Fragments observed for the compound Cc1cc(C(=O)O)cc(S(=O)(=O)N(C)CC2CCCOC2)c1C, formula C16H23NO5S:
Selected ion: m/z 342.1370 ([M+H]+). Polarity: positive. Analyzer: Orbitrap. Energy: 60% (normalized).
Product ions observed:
149.0603(1000); 105.0702(465); 133.0653(433); 121.0652(407); 79.0544(383); 81.0700(330); 44.0496(205); 103.0545(200); 151.0760(143); 95.0494(136)
55.0543(103); 43.0180(95); 84.0810(94); 97.0109(92); 91.0544(91); 93.0701(84); 57.0336(72); 53.0387(68); 167.0714(57); 70.0653(46)
